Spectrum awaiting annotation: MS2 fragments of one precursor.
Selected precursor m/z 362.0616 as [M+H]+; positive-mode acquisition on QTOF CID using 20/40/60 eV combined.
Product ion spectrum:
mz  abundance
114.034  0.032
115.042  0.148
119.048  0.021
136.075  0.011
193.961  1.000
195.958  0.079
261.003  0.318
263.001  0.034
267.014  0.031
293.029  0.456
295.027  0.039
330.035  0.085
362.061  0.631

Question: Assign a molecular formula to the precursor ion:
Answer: C15H17BrN5O+
Question: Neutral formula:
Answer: C15H16BrN5O
Question: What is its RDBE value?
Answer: 10
Question: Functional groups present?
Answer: methoxy, tertiary amine, nitrile, benzene ring, pyrrolidine, aryl bromide
Question: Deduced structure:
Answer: COC1CC(c2ncn[nH]2)N(Cc2ccc(C#N)cc2Br)C1
Question: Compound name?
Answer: 3-bromo-4-{[(2S,4R)-4-methoxy-2-(1H-1,2,4-triazol-5-yl)pyrrolidin-1-yl]methyl}benzonitrile
